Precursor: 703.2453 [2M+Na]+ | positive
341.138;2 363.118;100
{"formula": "C16H16N6O3", "precursor_ion": "C32H32N12NaO6+", "fragments": "363.118 C16H16N6NaO3+", "instrument": "Bruker timsTOF Pro 2", "collision_energy": "60 eV", "ccs": "243.6"}
